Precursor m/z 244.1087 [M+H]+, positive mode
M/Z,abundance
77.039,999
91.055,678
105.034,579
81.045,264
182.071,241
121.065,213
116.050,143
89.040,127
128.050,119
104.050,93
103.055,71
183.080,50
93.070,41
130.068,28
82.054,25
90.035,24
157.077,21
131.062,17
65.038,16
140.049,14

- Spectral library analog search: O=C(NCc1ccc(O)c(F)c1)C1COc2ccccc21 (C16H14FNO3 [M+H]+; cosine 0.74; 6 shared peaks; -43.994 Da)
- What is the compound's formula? C13H13N3O2
- Translate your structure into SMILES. COC(C(=O)Nc1cnccn1)c1ccccc1
- Which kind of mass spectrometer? Bruker timsTOF Pro 2
- CE: 60 eV
- CCS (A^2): 161.0
